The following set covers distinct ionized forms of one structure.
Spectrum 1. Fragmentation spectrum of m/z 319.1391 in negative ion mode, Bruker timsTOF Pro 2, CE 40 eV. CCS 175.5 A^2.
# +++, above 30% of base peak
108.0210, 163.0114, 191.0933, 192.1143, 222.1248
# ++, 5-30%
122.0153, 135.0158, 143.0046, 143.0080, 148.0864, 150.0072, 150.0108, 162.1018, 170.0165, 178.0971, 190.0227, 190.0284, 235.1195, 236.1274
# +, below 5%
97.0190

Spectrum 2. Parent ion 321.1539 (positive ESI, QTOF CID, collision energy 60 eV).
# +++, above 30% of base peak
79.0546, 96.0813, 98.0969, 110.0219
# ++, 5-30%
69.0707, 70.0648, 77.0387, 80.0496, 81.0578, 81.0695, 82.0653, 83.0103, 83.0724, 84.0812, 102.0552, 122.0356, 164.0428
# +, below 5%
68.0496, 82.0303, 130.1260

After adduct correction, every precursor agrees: 320.1464 from 319.1391 as [M-H]-; 320.1466 from 321.1539 as [M+H]+.
FORMULA: C13H19F3N4O2
FRAGMENTS: from the [M-H]- precursor, 222.1248 C11H16N3O2-; 192.1143 C10H14N3O-; 191.0933 C9H11N4O-; 150.0108 C6HFN3O-; 122.0153 C5HFN3-
SMILES: COCC1CCCN(C(=O)Nc2cnn(CC(F)(F)F)c2)C1
NAME: 3-(methoxymethyl)-N-[1-(2,2,2-trifluoroethyl)-1H-pyrazol-4-yl]piperidine-1-carboxamide
